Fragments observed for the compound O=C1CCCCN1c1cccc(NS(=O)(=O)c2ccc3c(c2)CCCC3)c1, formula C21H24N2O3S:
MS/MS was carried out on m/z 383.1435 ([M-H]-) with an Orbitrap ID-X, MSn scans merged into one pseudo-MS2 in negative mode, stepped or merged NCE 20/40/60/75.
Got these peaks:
41.9984 (9) = CNO-
66.0348 (3) = C4H4N-
89.0268 (3) = C6H3N-
90.0348 (3) = C6H4N-
98.0611 (8) = C5H8NO-
107.0615 (9) = C6H7N2-
131.0615 (6) = C8H7N2-
133.0407 (5) = C7H5N2O-
133.0771 (46) = C8H9N2-
187.0874 (7) = C11H11N2O-
188.0950 (10) = C11H12N2O-
189.1031 (100) = C11H13N2O-
261.1394 (3)
263.1551 (42)
319.1806 (6)
383.1432 (69) = C21H23N2O3S-
